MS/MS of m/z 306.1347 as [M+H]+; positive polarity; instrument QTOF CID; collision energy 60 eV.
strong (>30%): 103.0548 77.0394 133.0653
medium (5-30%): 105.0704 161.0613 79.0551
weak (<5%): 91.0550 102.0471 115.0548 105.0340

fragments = 161.0613 C10H9O2+; 133.0653 C9H9O+; 105.0704 C8H9+; 103.0548 C8H7+; 102.0471 C8H6+; 91.0550 C7H7+; 79.0551 C6H7+; 77.0394 C6H5+
diagnostic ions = 105.0340 = benzoyl; 91.0550 = benzyl/tropylium; 77.0394 = phenyl
formula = C16H19NO5
rdbe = 8
smiles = c1cc2c(cc1C(=O)N1CC(C)OC(C(=O)O)C1)CCOC2
